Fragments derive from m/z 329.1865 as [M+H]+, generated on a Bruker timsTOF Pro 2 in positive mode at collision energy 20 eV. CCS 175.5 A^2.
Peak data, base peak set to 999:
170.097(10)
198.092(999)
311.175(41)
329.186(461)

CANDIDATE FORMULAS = C19H24N2O3 (+1.6 ppm), C15H30ClFO4 (-7.4 ppm), C12H29FN4OS2 (+7.7 ppm), C13H29ClN2O5 (+8.3 ppm), C12H29N2O6P (+8.8 ppm); 37 CHNOPSFCl formulas within 10 ppm
FORMULA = C19H24N2O3
FRAGMENTS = 311.175 C19H23N2O2+, 198.092 C13H12NO+
SMILES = OC1(CNCc2ccccc2OCc2ccccn2)CCOCC1
